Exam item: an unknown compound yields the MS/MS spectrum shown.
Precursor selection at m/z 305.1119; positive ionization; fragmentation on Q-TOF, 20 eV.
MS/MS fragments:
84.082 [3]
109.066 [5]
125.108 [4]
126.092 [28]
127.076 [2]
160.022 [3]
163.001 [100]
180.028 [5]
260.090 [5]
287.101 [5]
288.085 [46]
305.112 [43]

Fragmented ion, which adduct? [M+H]+. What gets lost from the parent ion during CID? H3N (ammonia) to 288.085. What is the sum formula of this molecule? C13H15F3N2O3. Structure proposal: CC1(C)NC(=O)CCC1NC(=O)c1ccoc1C(F)(F)F.
